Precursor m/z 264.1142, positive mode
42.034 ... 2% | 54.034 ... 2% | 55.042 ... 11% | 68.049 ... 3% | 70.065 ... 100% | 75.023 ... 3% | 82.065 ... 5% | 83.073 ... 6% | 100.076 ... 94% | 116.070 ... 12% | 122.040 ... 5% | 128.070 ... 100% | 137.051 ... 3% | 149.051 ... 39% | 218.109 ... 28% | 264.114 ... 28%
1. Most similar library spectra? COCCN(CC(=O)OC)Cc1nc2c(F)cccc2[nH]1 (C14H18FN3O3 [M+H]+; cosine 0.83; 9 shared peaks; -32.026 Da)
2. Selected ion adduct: [M+H]+
3. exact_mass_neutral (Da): 263.1070
4. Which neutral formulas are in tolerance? C13H14FN3O2 (-0.3 ppm), C5H16ClF2N7O (-1.4 ppm), C14H18NO2P (-2.2 ppm), C15H18ClNO (-2.9 ppm); 10 CHNOPSFCl formulas within 5 ppm
5. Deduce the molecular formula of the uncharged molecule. C13H14FN3O2
6. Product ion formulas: 218.109 C12H13FN3+; 149.051 C8H6FN2+; 128.070 C6H10NO2+; 116.070 C5H10NO2+; 100.076 C5H10NO+; 83.073 C5H9N+; 70.065 C4H8N+; 55.042 C3H5N+
7. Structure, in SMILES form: C(=O)(O)C1CCCN1Cc1nc2c(F)cccc2[nH]1
8. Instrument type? Orbitrap ID-X, MSn scans merged into one pseudo-MS2
9. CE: merged NCE 20/30/40/60
